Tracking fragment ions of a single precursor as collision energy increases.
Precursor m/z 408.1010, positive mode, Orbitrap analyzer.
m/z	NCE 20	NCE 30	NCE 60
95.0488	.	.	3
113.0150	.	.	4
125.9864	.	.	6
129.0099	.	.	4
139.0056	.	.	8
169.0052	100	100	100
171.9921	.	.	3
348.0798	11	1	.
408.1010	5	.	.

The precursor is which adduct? [M+H]+
Fragmentation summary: 348.0798 C18H16ClFNO3+; 169.0052 C8H6ClO2+
Determine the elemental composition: C20H19ClFNO5
Structure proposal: COC(=O)C1CC(Oc2ccccc2F)CN1C(=O)c1cc(Cl)ccc1OC
